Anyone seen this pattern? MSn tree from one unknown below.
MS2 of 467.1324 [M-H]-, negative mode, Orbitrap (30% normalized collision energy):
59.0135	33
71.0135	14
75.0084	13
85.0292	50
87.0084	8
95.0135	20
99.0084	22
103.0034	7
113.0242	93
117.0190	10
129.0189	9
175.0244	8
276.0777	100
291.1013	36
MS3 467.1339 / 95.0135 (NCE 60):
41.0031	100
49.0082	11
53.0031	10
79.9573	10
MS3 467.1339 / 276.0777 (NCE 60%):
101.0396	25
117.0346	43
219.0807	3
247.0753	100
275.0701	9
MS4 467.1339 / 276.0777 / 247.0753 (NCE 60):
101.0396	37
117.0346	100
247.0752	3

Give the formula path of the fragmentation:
C25H23O9-, minus C20H20O7 gives C5H3O2-
C25H23O9-, minus C7H11O6 gives C18H12O3-, minus CHO gives C17H11O2-
Formula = C25H24O9
Class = Benzene and substituted derivatives / Terphenyls
Name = Echoside B
Smiles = COc1c(-c2ccccc2)cc(OC2OC(C(=O)O)C(O)C(O)C2O)c(-c2ccccc2)c1O
